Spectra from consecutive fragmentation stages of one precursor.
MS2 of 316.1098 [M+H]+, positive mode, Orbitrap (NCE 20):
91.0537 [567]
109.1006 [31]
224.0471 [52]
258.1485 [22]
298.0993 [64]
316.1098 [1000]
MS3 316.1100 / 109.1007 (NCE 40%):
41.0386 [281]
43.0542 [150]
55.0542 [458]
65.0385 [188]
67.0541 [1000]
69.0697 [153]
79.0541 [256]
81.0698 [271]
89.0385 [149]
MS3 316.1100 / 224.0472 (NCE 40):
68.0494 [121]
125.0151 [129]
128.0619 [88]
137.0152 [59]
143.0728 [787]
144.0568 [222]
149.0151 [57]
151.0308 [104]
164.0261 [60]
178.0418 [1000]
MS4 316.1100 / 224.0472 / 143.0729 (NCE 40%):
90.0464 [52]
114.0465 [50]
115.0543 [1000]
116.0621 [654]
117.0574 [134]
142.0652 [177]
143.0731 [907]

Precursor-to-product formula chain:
C18H19ClNO2+, minus C7H8 gives C11H11ClNO2+, minus CH2ClO2 gives C10H9N+
{"formula": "C18H18ClNO2", "smiles": "O=C(O)C1CN(Cc2ccccc2)CC1c1ccc(Cl)cc1"}
